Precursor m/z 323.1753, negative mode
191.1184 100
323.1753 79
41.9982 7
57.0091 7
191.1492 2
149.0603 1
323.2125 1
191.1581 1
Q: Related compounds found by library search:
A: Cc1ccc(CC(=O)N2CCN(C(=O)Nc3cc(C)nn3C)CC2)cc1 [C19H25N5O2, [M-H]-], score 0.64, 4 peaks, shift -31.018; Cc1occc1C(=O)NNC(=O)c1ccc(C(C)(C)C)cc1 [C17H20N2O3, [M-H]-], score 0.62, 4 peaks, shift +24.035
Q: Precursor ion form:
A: [M-H]-
Q: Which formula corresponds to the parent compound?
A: C20H24N2O2
Q: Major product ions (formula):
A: 191.1184 C11H15N2O-, 57.0091 CHN2O-, 41.9982 CNO-
Q: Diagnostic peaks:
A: 41.9982 = cyanate
Q: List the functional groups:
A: amide, benzene ring
Q: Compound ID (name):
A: 4-tert-butyl-N'-(3-phenylpropanoyl)benzohydrazide
Q: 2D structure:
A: CC(C)(C)c1ccc(C(=O)NNC(=O)CCc2ccccc2)cc1
Q: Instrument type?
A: Orbitrap ID-X
Q: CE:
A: stepped or merged NCE 20/45/60
